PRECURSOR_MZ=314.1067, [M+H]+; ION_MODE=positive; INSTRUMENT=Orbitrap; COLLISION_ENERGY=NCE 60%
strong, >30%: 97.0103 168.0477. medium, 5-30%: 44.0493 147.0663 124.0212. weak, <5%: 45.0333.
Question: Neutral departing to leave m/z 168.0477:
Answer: C7H6N4
Question: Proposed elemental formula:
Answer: C15H15N5OS
Question: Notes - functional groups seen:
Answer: amide; thiophene; pyrazole
Question: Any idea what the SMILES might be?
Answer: O=C(Cc1ccsc1)NCCn1ccc(-c2cnccn2)n1
